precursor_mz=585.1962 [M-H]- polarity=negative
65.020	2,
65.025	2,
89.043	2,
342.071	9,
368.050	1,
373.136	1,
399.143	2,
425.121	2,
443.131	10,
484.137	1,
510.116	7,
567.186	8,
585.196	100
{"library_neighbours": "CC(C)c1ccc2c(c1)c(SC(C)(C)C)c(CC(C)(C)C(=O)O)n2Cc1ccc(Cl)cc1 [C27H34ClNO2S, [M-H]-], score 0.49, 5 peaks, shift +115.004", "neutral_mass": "586.2057", "candidate_formulas": "C19H36ClN8O9P (+0.6 ppm), C17H38ClF2N8O6PS (+0.9 ppm), C36H36Cl2O3 (-1.1 ppm), C18H32ClFN10O9 (+1.4 ppm), C34H35ClN2O3S (-3.8 ppm); 352 CHNOPSFCl formulas within 5 ppm", "formula": "C34H35ClN2O3S", "fragments": "567.186 C34H32ClN2O2S-", "class": "Quinolines and derivatives", "smiles": "c1ccc2nc(COc3ccc4c(c3)c(SC(C)(C)C)c(CC(C)(C)C(=O)O)n4Cc3ccc(Cl)cc3)ccc2c1", "name": "Quiflapon", "instrument": "Orbitrap ID-X", "collision_energy": "NCE 20%"}
